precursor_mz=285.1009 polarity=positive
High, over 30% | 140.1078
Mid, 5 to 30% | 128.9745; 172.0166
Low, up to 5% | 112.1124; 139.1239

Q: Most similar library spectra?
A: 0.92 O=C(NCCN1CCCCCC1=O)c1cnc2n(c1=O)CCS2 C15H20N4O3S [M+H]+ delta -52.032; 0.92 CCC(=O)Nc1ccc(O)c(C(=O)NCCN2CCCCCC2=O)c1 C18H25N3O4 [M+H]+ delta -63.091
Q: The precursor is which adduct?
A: [M+H]+
Q: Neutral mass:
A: 284.0928
Q: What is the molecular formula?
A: C13H17ClN2O3
Q: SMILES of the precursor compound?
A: O=C(NCCN1CCCCCC1=O)c1ccc(Cl)o1
Q: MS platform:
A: Bruker timsTOF Pro 2
Q: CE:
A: 40 eV
Q: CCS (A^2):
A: 163.9
